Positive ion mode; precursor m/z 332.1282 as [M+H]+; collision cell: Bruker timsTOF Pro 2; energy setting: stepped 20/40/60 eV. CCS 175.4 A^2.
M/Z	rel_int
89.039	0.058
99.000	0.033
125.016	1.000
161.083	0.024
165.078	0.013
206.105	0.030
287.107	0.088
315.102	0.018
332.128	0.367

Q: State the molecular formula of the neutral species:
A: C16H18ClN5O
Q: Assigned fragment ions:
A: 287.107 C15H16ClN4+; 206.105 C9H12N5O+; 125.016 C7H6Cl+; 89.039 C7H5+
Q: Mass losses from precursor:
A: CH3NO (formamide (or NH3 + CO)) to 287.107
Q: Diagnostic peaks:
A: 125.016 = chlorobenzyl
Q: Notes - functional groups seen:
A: amide; tertiary amine; benzene ring; piperazine; aryl chloride
Q: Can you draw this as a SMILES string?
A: n1cc(C(N)=O)nc(N2CCN(Cc3ccc(Cl)cc3)CC2)c1
Q: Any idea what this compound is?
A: 6-{4-[(4-chlorophenyl)methyl]piperazin-1-yl}pyrazine-2-carboxamide
